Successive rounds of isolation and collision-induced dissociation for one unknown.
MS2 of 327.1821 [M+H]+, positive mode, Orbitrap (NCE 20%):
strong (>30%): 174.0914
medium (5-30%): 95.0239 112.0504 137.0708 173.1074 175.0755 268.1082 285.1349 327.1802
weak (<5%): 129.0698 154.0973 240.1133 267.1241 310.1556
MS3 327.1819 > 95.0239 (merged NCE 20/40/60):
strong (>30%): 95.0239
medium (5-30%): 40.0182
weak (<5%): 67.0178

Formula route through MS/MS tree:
C18H23N4O2+ -(C14H20N2O)-> C4H3N2O+
{"formula": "C18H22N4O2", "smiles": "CC(C)n1nccc1C(=O)NC1CCC(=O)NC1c1ccccc1"}
